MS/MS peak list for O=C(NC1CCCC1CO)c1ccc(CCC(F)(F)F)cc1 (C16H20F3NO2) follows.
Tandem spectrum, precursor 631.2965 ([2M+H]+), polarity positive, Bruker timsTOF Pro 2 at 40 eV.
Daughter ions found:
81.0679 3 C6H9+
81.0719 3
98.0962 11 C6H12N+
316.1524 100 C16H21F3NO2+
